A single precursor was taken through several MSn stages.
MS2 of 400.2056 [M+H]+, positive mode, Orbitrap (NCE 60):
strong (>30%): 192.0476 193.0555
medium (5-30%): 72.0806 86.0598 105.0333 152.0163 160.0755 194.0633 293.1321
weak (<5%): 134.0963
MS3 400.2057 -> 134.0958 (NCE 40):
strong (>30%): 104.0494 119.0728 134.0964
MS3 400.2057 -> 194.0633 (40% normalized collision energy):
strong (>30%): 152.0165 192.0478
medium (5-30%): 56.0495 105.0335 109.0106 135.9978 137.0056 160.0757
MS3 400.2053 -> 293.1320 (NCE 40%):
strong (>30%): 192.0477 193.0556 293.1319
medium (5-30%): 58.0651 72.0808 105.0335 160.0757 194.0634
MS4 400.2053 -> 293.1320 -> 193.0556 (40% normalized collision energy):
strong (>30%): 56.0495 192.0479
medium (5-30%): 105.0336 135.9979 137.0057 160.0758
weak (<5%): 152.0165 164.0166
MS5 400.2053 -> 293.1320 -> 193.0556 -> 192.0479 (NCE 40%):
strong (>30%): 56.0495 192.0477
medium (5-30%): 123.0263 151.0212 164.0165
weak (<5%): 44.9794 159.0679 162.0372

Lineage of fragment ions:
C22H30N3O2S+ -(C13H18N2O2S)-> C9H12N+
C22H30N3O2S+ -(C12H18N2O)-> C10H12NOS+
C22H30N3O2S+ -(C7H9N)-> C15H21N2O2S+ -(C5H10NO)-> C10H11NOS+ -(H)-> C10H10NOS+
FORMULA: C22H29N3O2S
SMILES: CC(C)NC(=O)CSc1ccccc1C(=O)N(C)CCN(C)c1ccccc1
